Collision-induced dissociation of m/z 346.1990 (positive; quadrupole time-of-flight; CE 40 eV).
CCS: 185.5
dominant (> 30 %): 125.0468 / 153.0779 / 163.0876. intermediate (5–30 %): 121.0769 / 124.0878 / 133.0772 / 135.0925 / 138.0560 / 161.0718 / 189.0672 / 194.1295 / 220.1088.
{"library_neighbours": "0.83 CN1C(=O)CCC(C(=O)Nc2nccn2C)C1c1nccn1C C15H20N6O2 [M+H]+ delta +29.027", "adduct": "[M+H]+", "neutral_mass": "345.1913", "formula": "C16H23N7O2", "precursor_ion": "C16H24N7O2+", "fragments": "189.0672 C10H9N2O2+, 163.0876 C9H11N2O+, 153.0779 C6H9N4O+, 138.0560 C7H8NO2+, 125.0468 C4H5N4O+", "smiles": "C1CC(=O)N(C)C(c2nccn2C)C1C(=O)Nc1nc(C)nn1CC"}
